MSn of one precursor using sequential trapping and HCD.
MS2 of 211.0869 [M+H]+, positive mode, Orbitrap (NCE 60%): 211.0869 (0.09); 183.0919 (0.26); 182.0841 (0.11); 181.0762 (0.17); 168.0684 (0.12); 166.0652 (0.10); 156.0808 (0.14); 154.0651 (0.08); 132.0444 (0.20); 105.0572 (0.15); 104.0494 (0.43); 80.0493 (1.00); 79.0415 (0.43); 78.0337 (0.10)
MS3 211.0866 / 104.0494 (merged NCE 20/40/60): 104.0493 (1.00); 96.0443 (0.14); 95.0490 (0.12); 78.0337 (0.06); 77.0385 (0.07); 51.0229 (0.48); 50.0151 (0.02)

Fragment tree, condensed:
C13H11N2O+, minus C6H5NO gives C7H6N+
From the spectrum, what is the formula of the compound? C13H10N2O
Output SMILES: O=C(C=Cc1cccnc1)c1ccncc1
